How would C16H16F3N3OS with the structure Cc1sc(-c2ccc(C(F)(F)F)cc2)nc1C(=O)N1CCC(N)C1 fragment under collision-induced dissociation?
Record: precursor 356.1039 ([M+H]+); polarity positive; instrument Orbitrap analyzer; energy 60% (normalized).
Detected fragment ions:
- tall: 70.0648,70.9947,98.9895,288.0304
- medium: 44.9792,68.0491,188.9979
- short: 106.0522
